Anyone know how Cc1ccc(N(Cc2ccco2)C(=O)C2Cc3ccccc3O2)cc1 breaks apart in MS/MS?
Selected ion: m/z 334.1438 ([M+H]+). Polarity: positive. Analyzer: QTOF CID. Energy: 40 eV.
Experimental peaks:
mz,intensity,formula
81.0335,999,C5H5O+
91.0543,72,C7H7+
119.0492,57,C8H7O+
120.0811,348,C8H10N+
CCS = 178.0
